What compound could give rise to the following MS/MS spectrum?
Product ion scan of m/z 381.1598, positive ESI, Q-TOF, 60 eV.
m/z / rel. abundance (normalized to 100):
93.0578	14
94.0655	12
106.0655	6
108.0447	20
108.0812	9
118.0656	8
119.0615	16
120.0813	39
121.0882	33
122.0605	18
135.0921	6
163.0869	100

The [M+H]+ assignment implies a neutral mass of 381.1598 - 1.0073 = 380.1525 Da.
Formula: C17H24N4O4S, +1.8 ppm, RDBE 8 (one of 103 candidates at 10 ppm).
Product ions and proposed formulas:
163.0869 C9H11N2O+, loss of C8H14N2O3S
122.0605 C7H8NO+, loss of C10H17N3O3S
121.0882 C8H11N+, loss of C9H14N3O4S
120.0813 C8H10N+, loss of C9H15N3O4S
119.0615 C7H7N2+, loss of C10H18N2O4S
108.0812 C7H10N+, loss of C10H15N3O4S
108.0447 C6H6NO+, loss of C11H19N3O3S
94.0655 C6H8N+, loss of C11H17N3O4S
93.0578 C6H7N+, loss of C11H18N3O4S
Here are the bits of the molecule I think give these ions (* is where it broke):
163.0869 *C(=O)NCc1ccncc1CC
121.0882 *Cc1ccncc1CC
120.0813 *Cc1ccncc1CC
119.0615 *Cc1cnccc1CN*
Candidate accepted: CCc1cnccc1CNC(=O)N1CC2(C1)C(C(=O)NC)CCS2(=O)=O, C17H24N4O4S.
